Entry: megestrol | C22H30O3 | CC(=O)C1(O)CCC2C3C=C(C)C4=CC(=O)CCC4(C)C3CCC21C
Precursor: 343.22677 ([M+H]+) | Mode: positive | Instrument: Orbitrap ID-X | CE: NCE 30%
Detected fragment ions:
30-100% at m/z 175.11211 [C12H15O+]	187.11214 [C13H15O+]	224.15685 [C17H20+]	267.17551 [C19H23O+]	325.21783 [C22H29O2+]	343.22845 [C22H31O3+].
5-30% at m/z 97.06464 [C6H9O+]	189.12790 [C13H17O+]	223.14887 [C17H19+]	225.16475 [C17H21+]	241.15953 [C17H21O+]	282.19931 [C20H26O+].
